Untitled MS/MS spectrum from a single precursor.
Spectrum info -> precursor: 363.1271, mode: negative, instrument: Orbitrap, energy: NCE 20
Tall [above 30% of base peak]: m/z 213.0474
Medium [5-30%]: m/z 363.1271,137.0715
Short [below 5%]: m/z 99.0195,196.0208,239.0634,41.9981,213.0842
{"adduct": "[M-H]-", "formula": "C17H18F2N4O3", "smiles": "N1(C(=O)CNC(=O)c2ccc(F)c(F)c2)CCCC(c2nc(C)no2)C1"}
